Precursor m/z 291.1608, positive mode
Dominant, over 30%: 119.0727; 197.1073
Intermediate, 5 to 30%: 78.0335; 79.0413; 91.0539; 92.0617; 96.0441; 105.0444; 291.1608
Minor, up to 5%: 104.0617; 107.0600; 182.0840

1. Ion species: [M+H]+
2. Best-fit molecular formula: C18H18N4
3. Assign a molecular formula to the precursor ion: C18H19N4+
4. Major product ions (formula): 197.1073 C13H13N2+, 182.0840 C12H10N2+, 119.0727 C8H9N+, 105.0444 C6H5N2+, 92.0617 C7H8+, 91.0539 C7H7+, 79.0413 C5H5N+, 78.0335 C5H4N+
5. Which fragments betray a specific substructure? 91.0539 = benzyl/tropylium
6. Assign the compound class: Benzenoids > Benzene and substituted derivatives > Benzylamines
7. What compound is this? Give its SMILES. C(Nc1ccccn1)c1ccc(CNc2ccccn2)cc1
8. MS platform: Orbitrap ID-X, MSn scans merged into one pseudo-MS2
9. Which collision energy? merged NCE 20/30/40/60
